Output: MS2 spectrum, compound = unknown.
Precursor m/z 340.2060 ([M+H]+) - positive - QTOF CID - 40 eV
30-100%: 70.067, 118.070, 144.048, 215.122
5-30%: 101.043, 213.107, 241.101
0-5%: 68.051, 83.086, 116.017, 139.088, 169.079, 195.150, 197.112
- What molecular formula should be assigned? C17H29N3O2S
- Connectivity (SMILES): O=C(C1CCCN1C(=O)NC1CCCCC1)N1CCCSCC1
- Proposed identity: N-cyclohexyl-2-(1,4-thiazepane-4-carbonyl)pyrrolidine-1-carboxamide
